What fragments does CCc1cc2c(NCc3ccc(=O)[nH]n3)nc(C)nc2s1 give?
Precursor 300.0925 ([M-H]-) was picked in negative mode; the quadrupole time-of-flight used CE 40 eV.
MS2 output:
{[217.0549 5]; [202.0313 5]; [192.0597 100] (C9H10N3S-); [177.0370 81]; [176.0287 28] (C8H6N3S-); [150.0252 2] (C7H6N2S-); [136.0219 4]; [124.0216 13]}
